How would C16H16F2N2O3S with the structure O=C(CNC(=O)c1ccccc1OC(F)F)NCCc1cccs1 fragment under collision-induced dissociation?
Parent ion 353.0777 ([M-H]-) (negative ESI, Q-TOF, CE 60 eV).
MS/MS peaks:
93.035 (100), 136.041 (28), 118.030 (27), 97.013 (24), 102.036 (12), 96.004 (8, C5H4S-), 150.055 (7, C8H8NO2-), 121.030 (7, C7H5O2-), 83.026 (6), 73.042 (6, C2H5N2O-), 175.052 (5, C9H7N2O2-), 74.025 (4), 183.059 (3)
